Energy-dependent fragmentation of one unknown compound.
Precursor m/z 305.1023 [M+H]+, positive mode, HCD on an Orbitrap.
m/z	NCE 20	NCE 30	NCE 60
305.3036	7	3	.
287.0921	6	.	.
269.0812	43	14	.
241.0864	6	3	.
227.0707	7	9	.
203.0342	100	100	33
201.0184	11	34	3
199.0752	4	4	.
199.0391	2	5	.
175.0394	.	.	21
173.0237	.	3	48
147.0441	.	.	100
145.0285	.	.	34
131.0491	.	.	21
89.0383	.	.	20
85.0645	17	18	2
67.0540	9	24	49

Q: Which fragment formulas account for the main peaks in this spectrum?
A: 269.0812 C16H13O4+; 203.0342 C11H7O4+; 201.0184 C11H5O4+; 175.0394 C10H7O3+; 173.0237 C10H5O3+; 85.0645 C5H9O+; 67.0540 C5H7+
Q: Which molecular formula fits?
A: C16H16O6
Q: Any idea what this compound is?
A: Heraclenol
Q: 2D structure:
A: CC(C)(O)C(O)COc1c2occc2cc2ccc(=O)oc12
Q: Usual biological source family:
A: Rutaceae
